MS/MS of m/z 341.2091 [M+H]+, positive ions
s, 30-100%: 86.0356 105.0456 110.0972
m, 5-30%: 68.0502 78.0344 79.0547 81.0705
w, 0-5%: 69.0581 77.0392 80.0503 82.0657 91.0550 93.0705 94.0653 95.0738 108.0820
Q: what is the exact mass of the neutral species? 340.2012. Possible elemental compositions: C18H24N6O (+2.0 ppm), C14H32N2O5S (-4.0 ppm), C13H24F4N6 (+5.8 ppm); 34 CHNOPSFCl formulas within 10 ppm. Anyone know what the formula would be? C18H24N6O. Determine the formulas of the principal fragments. 110.0972 C7H12N+; 105.0456 C6H5N2+; 86.0356 C2H4N3O+; 81.0705 C6H9+; 78.0344 C5H4N+. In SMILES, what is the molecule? CC(C)n1c(C2C(C3CC3)CCN2Cc2cc(C#N)c[nH]2)n[nH]c1=O. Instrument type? Bruker timsTOF Pro 2. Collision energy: 60 eV. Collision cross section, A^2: 186.2.
